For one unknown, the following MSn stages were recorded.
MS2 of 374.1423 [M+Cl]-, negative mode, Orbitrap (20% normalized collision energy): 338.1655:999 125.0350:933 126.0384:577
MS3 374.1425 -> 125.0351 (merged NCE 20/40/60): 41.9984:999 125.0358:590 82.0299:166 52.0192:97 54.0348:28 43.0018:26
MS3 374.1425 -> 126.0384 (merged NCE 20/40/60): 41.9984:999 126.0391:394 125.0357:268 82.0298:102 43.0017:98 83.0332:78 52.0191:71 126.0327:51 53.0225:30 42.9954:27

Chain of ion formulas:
C15H25ClN5O2S- -(C9H17ClN4O2)-> C6H8NS-
{"formula": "C15H25N5O2S", "smiles": "C1(c2n[nH]c(C)n2)CN(S(=O)(=O)N2CCCCC2)CC1C1CC1"}
